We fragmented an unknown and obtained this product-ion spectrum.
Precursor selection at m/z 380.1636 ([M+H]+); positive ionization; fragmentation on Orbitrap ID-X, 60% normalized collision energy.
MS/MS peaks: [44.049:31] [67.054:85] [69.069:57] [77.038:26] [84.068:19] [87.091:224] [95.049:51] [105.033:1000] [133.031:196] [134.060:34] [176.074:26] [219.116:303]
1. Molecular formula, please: C18H25N3O4S
2. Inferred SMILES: O=C(NCC(=O)N1CCN(C2CCS(=O)(=O)CC2)CC1)c1ccccc1
